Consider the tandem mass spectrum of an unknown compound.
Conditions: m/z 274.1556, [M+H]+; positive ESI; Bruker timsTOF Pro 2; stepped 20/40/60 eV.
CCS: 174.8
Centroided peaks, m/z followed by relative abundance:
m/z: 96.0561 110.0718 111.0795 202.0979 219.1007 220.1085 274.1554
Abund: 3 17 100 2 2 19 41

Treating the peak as [M+H]+ leaves a neutral of 274.1556 - 1.0073 = 273.1483 Da.
Elemental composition C15H19N3O2 (+2.2 ppm, RDBE 8), picked from 12 formulas within 10 ppm.
Main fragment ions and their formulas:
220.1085 C11H14N3O2+, loss of C4H6
111.0795 C7H11O+, loss of C8H9N3O
110.0718 C5H8N3+, loss of C10H12O2
Structure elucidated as Cc1nnc(COc2ccc(OCC3CC3)cc2)n1C; its formula is C15H19N3O2.
